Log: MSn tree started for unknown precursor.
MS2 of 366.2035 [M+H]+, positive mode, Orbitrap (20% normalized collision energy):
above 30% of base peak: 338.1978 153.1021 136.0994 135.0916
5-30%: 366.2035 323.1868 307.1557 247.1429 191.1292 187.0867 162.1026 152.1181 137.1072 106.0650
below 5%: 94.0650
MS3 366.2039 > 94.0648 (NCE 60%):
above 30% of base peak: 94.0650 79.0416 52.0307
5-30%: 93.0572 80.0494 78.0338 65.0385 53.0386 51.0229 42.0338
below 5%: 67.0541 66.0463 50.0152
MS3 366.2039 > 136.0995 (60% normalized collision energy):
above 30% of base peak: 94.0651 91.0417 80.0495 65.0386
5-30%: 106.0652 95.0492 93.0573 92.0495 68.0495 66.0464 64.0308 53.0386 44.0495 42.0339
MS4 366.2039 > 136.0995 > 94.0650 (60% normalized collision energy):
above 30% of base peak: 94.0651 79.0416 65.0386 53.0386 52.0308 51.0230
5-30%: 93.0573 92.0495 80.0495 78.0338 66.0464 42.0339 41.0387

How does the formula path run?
C19H24N7O+ -(C13H16N6O)-> C6H8N+
C19H24N7O+ -(C11H12N5O)-> C8H12N2+ -(C2H4N)-> C6H8N+
FORMULA: C19H23N7O
SMILES: Cc1nnnn1C(Cc1ccccc1)C(=O)NCc1cccc(N(C)C)n1
